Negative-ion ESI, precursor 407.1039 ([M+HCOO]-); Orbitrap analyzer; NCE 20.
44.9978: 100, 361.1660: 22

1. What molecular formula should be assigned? C17H14N8S
2. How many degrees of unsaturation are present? 15
3. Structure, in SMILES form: Cn1cc(-c2ccc3nnc(Sc4ccc5nn(C)cc5c4)n3n2)cn1
4. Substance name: c-Met inhibitor 1
